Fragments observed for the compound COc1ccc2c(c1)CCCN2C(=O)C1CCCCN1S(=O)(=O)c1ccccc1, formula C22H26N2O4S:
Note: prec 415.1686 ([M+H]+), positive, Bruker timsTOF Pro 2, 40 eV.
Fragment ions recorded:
(77.038, 19.3)
(141.001, 33.1)
(142.997, 2.1)
(224.075, 100.0)
(226.072, 5.9)
